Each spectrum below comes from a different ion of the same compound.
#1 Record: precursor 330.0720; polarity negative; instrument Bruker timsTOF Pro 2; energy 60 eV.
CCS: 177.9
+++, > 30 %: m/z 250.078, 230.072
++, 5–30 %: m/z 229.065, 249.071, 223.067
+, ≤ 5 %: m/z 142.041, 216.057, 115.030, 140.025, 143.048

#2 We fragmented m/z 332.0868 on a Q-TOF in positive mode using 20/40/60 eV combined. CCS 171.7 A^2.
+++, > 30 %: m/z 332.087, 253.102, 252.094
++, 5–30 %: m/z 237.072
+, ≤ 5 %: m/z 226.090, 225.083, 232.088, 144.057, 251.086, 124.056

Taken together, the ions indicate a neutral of 331.0793 from 330.0720 as [M-H]-; 331.0795 from 332.0868 as [M+H]+.
1. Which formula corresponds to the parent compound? C16H14FN3O2S
2. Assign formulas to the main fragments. from the [M+H]+ precursor, 253.102 C15H12FN3+, 252.094 C15H11FN3+
3. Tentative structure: Cc1ccc(Nc2ncnc3ccc(S(C)(=O)=O)cc23)cc1F
4. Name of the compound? N-(3-fluoro-4-methylphenyl)-6-methanesulfonylquinazolin-4-amine
